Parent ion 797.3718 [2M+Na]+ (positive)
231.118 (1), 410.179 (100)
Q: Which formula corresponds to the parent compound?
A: C19H25N5O4
Q: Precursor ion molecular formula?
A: C38H50N10NaO8+
Q: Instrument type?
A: Bruker timsTOF Pro 2
Q: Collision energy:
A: 40 eV
Q: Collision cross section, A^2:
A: 278.0
